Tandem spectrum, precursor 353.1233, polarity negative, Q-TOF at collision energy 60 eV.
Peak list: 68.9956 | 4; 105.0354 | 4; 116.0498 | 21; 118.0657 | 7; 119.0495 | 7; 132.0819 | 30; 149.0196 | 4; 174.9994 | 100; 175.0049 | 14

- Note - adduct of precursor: [M-H]-
- Proposed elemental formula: C16H17F3N4O2
- Structure, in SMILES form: Cn1cc(NC(=O)N2CCOC(c3ccccc3)C2)c(C(F)(F)F)n1
